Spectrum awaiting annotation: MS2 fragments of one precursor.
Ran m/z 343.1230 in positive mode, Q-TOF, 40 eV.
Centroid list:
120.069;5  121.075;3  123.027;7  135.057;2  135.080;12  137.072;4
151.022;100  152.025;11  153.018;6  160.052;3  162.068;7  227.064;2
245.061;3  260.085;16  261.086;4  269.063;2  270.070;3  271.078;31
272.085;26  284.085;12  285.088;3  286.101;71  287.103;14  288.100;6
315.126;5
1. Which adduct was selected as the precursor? [M+H]+
2. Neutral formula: C17H18N4O2S
3. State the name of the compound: 2-(methylsulfanyl)-N-[6-(3-oxopiperazin-1-yl)pyridin-3-yl]benzamide
4. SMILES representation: CSc1ccccc1C(=O)Nc1ccc(N2CCNC(=O)C2)nc1
